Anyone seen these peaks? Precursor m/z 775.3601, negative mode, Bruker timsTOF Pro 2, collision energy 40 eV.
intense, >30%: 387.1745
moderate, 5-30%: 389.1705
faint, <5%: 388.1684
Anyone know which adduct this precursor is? [2M-H]-
Identify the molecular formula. C21H28N2O3S
What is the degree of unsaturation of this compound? 9
